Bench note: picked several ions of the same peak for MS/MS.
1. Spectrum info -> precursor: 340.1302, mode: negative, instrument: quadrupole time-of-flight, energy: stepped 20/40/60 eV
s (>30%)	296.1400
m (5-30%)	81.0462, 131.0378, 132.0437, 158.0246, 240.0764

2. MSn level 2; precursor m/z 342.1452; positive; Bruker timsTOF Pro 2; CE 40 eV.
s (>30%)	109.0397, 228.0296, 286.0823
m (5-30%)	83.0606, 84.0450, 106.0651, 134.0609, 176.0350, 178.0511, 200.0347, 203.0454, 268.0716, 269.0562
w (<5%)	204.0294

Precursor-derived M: 341.1375 from 340.1302 as [M-H]-; 341.1379 from 342.1452 as [M+H]+.
{"formula": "C18H19N3O4", "fragments": "from the [M+H]+ precursor, 286.0823 C14H12N3O4+, 178.0511 C9H8NO3+, 176.0350 C9H6NO3+, 109.0397 C5H5N2O+, 83.0606 C4H7N2+", "smiles": "C(C)(C)(C)n1cc(C(=O)Nc2ccc3oc(C(=O)O)cc3c2)c(C)n1", "name": "5-(1-tert-butyl-3-methyl-1H-pyrazole-4-amido)-1-benzofuran-2-carboxylic acid"}
